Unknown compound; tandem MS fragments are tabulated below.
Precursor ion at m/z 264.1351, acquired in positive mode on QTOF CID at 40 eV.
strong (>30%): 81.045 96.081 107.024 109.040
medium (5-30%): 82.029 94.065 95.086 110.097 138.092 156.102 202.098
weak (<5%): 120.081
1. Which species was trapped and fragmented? [M+H]+
2. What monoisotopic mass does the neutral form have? 263.1270
3. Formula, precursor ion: C13H18N3O3+
4. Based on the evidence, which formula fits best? C13H17N3O3
5. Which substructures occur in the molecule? carboxylic acid, amide, piperidine
6. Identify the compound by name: 3-[1-(pyridazine-4-carbonyl)piperidin-3-yl]propanoic acid
7. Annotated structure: C1CCN(C(=O)c2ccnnc2)CC1CCC(=O)O
